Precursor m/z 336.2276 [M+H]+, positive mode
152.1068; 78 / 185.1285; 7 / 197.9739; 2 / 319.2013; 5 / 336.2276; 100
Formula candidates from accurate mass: C13H30ClN7O (+0.9 ppm), C16H31F2N3S (-1.0 ppm), C18H29N3O3 (-1.7 ppm), C11H26FN9O2 (+2.9 ppm), C11H29N9OS (-3.7 ppm); 7 CHNOPSFCl formulas within 5 ppm
Predicted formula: C18H29N3O3
What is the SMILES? C(=O)(CC1CC2CCC(C1)N2)N1CCN(C(=O)C2CCCO2)CC1
Instrument: Orbitrap ID-X
CE: NCE 20%
